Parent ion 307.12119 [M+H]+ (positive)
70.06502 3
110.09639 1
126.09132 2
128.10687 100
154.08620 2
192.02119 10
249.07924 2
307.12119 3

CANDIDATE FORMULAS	C7H21ClFN6O2P (+1.0 ppm), C16H19ClN2O2 (+1.3 ppm), C14H24ClO3P (-4.1 ppm); 21 CHNOPSFCl formulas within 5 ppm
FORMULA	C16H19ClN2O2
SMILES	CC1CN(Cc2cc(-c3ccc(Cl)cc3)no2)C(C)CO1
INSTRUMENT	Orbitrap ID-X
COLLISION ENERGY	NCE 30%
